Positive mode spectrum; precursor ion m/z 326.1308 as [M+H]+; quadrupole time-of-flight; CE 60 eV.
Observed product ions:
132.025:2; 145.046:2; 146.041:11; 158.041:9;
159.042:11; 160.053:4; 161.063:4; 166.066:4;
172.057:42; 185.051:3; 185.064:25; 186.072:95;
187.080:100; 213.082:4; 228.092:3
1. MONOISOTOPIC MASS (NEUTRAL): 325.1227
2. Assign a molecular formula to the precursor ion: C18H17FN3O2+
3. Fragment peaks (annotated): 187.080 C12H10FN+, 186.072 C12H9FN+, 185.064 C12H8FN+, 172.057 C11H7FN+, 161.063 C10H8FN+, 158.041 C10H5FN+, 146.041 C9H5FN+
4. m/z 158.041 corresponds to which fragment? C10H5FN+
5. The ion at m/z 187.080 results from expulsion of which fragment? C6H7N2O2
6. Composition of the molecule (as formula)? C18H16FN3O2
7. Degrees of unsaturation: 12
8. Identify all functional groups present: benzene ring; pyridine; aryl fluoride
9. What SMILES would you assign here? Fc1ccc2nc(C3CC3)cc(-c3nc(C4CCOC4)no3)c2c1
10. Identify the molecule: 2-cyclopropyl-6-fluoro-4-[3-(oxolan-3-yl)-1,2,4-oxadiazol-5-yl]quinoline
